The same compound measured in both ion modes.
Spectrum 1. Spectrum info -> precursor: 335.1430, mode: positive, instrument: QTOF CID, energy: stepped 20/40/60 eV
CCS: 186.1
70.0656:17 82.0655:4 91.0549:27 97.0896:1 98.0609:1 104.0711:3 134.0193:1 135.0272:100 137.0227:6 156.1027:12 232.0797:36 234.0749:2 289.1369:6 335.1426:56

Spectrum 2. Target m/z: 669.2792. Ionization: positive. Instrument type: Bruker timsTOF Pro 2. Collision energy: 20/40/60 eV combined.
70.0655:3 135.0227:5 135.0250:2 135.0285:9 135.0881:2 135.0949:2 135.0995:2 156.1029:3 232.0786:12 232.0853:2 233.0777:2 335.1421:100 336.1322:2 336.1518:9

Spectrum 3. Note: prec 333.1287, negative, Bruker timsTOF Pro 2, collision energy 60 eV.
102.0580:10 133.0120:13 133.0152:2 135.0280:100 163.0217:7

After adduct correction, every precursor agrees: 334.1357 from 335.1430 as [M+H]+; 334.1360 from 669.2792 as [2M+H]+; 334.1360 from 333.1287 as [M-H]-.
{"formula": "C17H22N2O3S", "fragments": "from the [2M+H]+ precursor, 335.1421 C17H23N2O3S+", "smiles": "CCN(CC(=O)O)C1CC(NC(=O)C2CSc3ccccc32)C1", "name": "2-{[3-(2,3-dihydro-1-benzothiophene-3-amido)cyclobutyl](ethyl)amino}acetic acid"}
